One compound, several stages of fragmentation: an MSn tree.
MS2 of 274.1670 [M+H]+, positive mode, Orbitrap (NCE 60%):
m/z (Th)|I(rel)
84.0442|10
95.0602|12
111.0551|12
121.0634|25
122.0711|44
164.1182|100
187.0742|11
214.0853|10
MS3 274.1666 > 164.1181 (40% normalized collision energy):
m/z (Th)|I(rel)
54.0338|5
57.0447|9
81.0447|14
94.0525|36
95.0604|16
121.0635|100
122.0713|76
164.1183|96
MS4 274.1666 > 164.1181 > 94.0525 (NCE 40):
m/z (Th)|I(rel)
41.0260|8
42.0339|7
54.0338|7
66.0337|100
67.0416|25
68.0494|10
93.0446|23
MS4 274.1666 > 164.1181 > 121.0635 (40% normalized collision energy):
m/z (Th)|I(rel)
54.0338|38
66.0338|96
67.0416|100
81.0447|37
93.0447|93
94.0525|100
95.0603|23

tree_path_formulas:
C14H20N5O+ -(C5H6N2O)-> C9H14N3+ -(C4H8N)-> C5H6N2+
C14H20N5O+ -(C5H6N2O)-> C9H14N3+ -(C3H7)-> C6H7N3+
Question: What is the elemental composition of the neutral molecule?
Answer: C14H19N5O
Question: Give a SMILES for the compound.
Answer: c1c(C)nc(CNc2cc(CC(C)C)ncn2)[nH]c1=O
